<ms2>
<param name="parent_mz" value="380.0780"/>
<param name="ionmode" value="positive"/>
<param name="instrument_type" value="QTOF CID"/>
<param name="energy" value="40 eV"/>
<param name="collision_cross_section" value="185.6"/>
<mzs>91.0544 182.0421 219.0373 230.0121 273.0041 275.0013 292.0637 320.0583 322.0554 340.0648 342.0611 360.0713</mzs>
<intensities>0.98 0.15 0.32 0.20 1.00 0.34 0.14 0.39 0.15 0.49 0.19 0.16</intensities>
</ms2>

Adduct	[M+H]+
Fragments	360.0713 C18H13ClF2N3O+; 340.0648 C18H12ClFN3O+; 320.0583 C18H11ClN3O+; 292.0637 C17H11ClN3+; 273.0041 C11H5ClF3N2O+; 91.0544 C7H7+
Formula	C18H13ClF3N3O
Smiles	Cc1ccccc1NC(=O)c1cnn(-c2ccc(Cl)cc2)c1C(F)(F)F
